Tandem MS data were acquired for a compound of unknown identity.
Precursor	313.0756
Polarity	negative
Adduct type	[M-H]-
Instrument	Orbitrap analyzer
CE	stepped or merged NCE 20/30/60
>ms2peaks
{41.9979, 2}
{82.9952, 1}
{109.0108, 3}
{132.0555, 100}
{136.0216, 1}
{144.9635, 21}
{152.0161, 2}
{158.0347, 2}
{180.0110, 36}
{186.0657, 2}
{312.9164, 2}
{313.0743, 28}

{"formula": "C15H14N4O2S", "smiles": "CC(NC(=O)c1ccsc1)C(=O)Nc1nc2ccccc2[nH]1", "name": "N-(1H-1,3-BENZODIAZOL-2-YL)-2-[(THIOPHEN-3-YL)FORMAMIDO]PROPANAMIDE"}
